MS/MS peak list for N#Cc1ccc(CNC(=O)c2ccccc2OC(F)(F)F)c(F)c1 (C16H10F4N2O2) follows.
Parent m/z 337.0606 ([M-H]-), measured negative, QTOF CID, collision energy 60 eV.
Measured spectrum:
84.9906:100[CF3O-] 100.0191:49[C7H2N-] 120.0248:23[C7H3FN-] 127.0311:10 155.0265:4 155.0215:3
